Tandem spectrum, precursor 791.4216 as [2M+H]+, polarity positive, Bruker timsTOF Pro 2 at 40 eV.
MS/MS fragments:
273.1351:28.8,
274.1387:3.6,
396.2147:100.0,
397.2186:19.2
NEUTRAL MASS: 395.2070
FORMULA: C20H25N7O2
PRECURSOR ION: C40H51N14O4+
FRAGMENTS: 396.2147 C20H26N7O2+, 273.1351 C14H17N4O2+
SMILES: c1(C)nnc(CN2CCC(OC)(c3nc(-c4ccccn4)no3)CC2)n1C1CC1
